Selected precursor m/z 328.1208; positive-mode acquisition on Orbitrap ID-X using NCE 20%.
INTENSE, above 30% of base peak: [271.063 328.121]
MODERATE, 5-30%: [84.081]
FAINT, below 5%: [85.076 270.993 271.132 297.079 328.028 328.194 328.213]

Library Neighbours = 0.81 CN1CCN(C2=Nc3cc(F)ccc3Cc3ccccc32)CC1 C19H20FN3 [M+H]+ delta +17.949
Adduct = [M+H]+
Formula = C18H18ClN3O
Precursor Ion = C18H19ClN3O+
Class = Benzoxazepines / Dibenzoxazepines
Name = loxapine
Smiles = CN1CCN(C2=Nc3ccccc3Oc3ccc(Cl)cc32)CC1
